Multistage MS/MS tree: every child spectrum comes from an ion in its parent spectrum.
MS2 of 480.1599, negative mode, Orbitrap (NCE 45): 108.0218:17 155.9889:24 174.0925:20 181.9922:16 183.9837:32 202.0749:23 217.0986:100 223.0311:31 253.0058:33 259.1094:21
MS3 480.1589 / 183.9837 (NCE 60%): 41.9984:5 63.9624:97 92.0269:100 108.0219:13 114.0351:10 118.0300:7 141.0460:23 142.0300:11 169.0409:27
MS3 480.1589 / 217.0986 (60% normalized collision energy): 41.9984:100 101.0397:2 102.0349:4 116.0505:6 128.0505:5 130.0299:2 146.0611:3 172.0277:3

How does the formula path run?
C25H26N3O5S-, minus C13H13NO3S gives C12H13N2O2-
Q: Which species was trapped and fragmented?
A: [M-H]-
Q: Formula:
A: C25H27N3O5S
Q: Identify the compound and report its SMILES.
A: CCc1noc(NC(C)=O)c1-c1ccc(OC)c(S(=O)(=O)N2CC=C(c3ccccc3)CC2)c1
Q: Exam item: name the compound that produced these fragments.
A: N-(3-ETHYL-4-{4-METHOXY-3-[(4-PHENYL-1,2,3,6-TETRAHYDROPYRIDIN-1-YL)SULFONYL]PHENYL}-1,2-OXAZOL-5-YL)ACETAMIDE
